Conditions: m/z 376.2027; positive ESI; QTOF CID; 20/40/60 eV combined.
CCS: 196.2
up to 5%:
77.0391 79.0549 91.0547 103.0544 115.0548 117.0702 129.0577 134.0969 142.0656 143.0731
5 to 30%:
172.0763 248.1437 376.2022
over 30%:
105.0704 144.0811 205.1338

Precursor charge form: [M+H]+. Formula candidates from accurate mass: C18H28F3N3S (-0.5 ppm), C23H25N3O2 (+2.0 ppm), C15H29F4N3OS (-3.5 ppm), C12H27F2N5O6 (+6.6 ppm); 59 CHNOPSFCl formulas within 10 ppm. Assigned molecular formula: C23H25N3O2. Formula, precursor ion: C23H26N3O2+. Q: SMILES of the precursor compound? C(c1ccc(C)cc1)N1CCC(NC(=O)Cc2c[nH]c3c(C)cccc23)C1=O.
